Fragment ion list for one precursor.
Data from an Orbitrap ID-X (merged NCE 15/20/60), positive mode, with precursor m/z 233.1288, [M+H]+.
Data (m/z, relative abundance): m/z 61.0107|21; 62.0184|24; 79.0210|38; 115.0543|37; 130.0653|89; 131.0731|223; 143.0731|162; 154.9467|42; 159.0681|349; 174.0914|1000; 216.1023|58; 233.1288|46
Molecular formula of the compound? C13H16N2O2. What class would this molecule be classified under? Indoles. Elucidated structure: COc1ccc2[nH]cc(CCNC(C)=O)c2c1. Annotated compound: Melatonin.
